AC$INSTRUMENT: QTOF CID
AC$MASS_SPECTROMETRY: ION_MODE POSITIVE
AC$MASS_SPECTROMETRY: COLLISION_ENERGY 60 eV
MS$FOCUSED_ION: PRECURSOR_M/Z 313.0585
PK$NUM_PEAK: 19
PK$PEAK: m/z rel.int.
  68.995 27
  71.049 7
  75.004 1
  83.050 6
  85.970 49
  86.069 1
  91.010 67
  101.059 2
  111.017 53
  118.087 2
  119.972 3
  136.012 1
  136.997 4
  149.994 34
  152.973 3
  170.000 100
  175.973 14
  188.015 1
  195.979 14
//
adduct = [M+H]+
formula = C9H11F3N4O3S
fragments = 195.979 C4HF3N3OS+; 175.973 C4F2N3OS+; 152.973 C3F3N2S+; 136.997 C3H3F2N2S+; 119.972 C3F2NS+; 83.050 C5H7O+; 71.049 C4H7O+; 68.995 CF3+
groups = alcohol, urea, trifluoromethyl
smiles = O=C(Nc1nnc(C(F)(F)F)s1)NC1(CO)CCOC1
